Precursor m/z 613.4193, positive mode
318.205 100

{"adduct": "[2M+Na]+", "formula": "C17H29NO3", "precursor_ion": "C34H58N2NaO6+", "fragments": "318.205 C17H29NNaO3+", "instrument": "Bruker timsTOF Pro 2", "collision_energy": "40 eV", "ccs": "261.4"}
